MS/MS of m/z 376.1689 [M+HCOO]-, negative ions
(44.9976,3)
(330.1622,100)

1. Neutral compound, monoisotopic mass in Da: 331.1696
2. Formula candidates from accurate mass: C16H27FNO3P (-1.7 ppm), C10H24ClF2N7O (+2.4 ppm), C18H22FN3O2 (+3.3 ppm); 17 CHNOPSFCl formulas within 5 ppm
3. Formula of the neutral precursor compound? C18H22FN3O2
4. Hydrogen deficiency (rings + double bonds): 9
5. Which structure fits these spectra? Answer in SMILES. CC(C)NC(=O)C1CC(=O)N(CCc2c[nH]c3ccc(F)cc23)C1
6. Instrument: Orbitrap ID-X
7. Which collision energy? NCE 15%
